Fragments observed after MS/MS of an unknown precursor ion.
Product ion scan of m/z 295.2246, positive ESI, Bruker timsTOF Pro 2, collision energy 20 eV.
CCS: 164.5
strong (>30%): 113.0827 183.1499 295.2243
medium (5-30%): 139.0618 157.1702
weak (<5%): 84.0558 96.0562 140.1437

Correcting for [M+H]+, the parent compound comes out at 295.2246 - 1.0073 = 294.2173 Da.
Formula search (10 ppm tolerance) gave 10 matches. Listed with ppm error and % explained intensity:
C14H26N6O +1.7 ppm, 100%
C11H27FN6O2 -2.1 ppm, 12%
C12H31N4O2P -3.9 ppm, 15%
C11H30N6OS -9.7 ppm, 12%
The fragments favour C14H26N6O (+1.7 ppm; RDBE 5).
Here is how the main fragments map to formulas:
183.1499 C10H19N2O+, loss of C4H8N4
157.1702 C9H21N2+, loss of C5H6N4O
140.1437 C9H18N+, loss of C5H9N5O
139.0618 C5H7N4O+, loss of C9H20N2
113.0827 C4H9N4+, loss of C10H18N2O
96.0562 C4H6N3+, loss of C10H21N3O
84.0558 C3H6N3+, loss of C11H21N3O
Confirmed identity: 1-[2-(1-ethylpiperidin-4-yl)ethyl]-3-[(1-methyl-1H-1,2,4-triazol-5-yl)methyl]urea, C14H26N6O, n1(C)ncnc1CNC(=O)NCCC1CCN(CC)CC1
Positional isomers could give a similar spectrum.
